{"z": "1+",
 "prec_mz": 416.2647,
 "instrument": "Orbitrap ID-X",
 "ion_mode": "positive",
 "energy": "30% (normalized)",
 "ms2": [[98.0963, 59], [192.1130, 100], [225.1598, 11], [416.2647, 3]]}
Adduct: [M+H]+
Empirical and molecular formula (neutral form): C22H33N5O3
Putative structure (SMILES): CC(C)(C)c1cn2nc(OCC3CCN(C(=O)NC4CCOCC4)CC3)ccc2n1
